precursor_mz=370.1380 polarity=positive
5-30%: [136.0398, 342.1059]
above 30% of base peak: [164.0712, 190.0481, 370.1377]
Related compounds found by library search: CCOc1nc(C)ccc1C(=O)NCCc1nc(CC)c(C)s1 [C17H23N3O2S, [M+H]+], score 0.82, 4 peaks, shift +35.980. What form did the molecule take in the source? [M+H]+. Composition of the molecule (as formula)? C17H18F3N3O3. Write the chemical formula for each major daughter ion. 342.1059 C15H15F3N3O3+, 190.0481 C8H7F3NO+, 136.0398 C7H6NO2+. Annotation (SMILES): CCOc1nc(C)ccc1C(=O)NCc1ccc(OCC(F)(F)F)nc1. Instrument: Bruker timsTOF Pro 2. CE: 20 eV. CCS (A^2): 191.6.
